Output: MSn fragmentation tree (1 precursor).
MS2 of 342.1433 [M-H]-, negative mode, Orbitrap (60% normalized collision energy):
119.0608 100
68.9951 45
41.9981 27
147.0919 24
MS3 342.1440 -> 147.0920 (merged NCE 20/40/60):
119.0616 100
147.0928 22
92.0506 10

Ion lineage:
C16H19F3N3O2- -(C7H8F3NO2)-> C9H11N2-
{"formula": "C16H20F3N3O2", "smiles": "c1cc(NC(=O)N2CCC(O)(C(F)(F)F)CC2)ncc1C1CCC1"}
